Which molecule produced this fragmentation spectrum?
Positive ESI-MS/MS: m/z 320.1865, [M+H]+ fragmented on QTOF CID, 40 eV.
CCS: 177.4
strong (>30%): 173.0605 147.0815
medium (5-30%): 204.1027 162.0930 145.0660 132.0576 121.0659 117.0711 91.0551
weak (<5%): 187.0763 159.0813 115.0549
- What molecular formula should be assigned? C18H25NO4
- Resolved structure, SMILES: COc1ccc(C2C(C(=O)O)CCC(=O)N2CC(C)(C)C)cc1
